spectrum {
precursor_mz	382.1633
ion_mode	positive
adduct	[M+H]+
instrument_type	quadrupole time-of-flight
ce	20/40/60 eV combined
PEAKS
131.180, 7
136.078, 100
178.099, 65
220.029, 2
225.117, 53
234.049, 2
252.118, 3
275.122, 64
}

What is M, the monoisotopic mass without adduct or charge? 381.1549. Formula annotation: C18H19N7O3. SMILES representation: O=C1CC(C(=O)N2CCC(c3nccc(-c4cncnc4)n3)CC2)NC(=O)N1.
